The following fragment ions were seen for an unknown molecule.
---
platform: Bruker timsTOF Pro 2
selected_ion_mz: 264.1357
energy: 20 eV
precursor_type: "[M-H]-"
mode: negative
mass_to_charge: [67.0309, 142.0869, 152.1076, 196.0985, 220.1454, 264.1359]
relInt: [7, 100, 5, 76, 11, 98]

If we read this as [M-H]-, the neutral should be 264.1357 + 1.0073 = 265.1430 Da.
Entry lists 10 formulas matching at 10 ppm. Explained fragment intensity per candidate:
C13H19N3O3 +1.3 ppm, 100%
C10H20FN3O4 -3.0 ppm, 100%
C8H20ClN7O +4.5 ppm, 95%
C11H24NO4P -5.0 ppm, 62%
C7H20N7O2P +5.2 ppm, 100%
Result: C13H19N3O3 (+1.3 ppm, RDBE 6). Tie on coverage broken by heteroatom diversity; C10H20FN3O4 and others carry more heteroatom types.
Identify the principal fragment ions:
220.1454 C12H18N3O-, loss of carbon dioxide (CO2)
196.0985 C10H14NO3-, loss of C3H4N2
152.1076 C9H14NO-, loss of C4H4N2O2
142.0869 C7H12NO2-, loss of C6H6N2O
67.0309 C3H3N2-, loss of C10H15NO3
Best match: rac-(2R,4R)-2-methyl-1-[3-(1H-pyrazol-1-yl)propanoyl]piperidine-4-carboxylic acid (C13H19N3O3), SMILES CC1CC(C(=O)O)CCN1C(=O)CCn1cccn1
A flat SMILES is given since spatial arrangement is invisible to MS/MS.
